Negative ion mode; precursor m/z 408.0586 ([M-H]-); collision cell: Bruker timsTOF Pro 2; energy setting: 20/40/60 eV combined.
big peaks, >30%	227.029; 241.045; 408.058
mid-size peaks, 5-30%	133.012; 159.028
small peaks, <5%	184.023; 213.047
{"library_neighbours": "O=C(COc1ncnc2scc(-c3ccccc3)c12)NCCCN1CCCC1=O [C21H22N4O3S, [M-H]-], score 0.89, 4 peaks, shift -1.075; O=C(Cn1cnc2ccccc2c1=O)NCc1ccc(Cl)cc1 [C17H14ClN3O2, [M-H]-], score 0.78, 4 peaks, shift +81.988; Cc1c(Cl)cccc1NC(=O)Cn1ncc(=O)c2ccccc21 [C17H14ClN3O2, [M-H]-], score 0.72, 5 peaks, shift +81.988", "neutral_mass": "409.0652", "formula": "C21H16ClN3O2S", "fragments": "241.045 C13H9N2OS-, 227.029 C12H7N2OS-", "smiles": "Cc1ccc(Cl)cc1NC(=O)Cn1cnc2scc(-c3ccccc3)c2c1=O"}
